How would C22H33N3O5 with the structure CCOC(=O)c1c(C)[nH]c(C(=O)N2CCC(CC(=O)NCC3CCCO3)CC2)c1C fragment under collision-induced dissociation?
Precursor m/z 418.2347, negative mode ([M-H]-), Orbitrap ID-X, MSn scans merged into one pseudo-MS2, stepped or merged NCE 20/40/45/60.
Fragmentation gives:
[418.233, 100]; [209.092, 66]; [141.103, 63]; [41.998, 61]; [225.160, 52]; [166.086, 45]; [137.071, 25]; [94.066, 13]; [235.107, 10]; [317.149, 8]; [43.019, 8]; [136.064, 5]; [138.055, 5]; [181.061, 5]; [124.076, 5]; [112.076, 5]
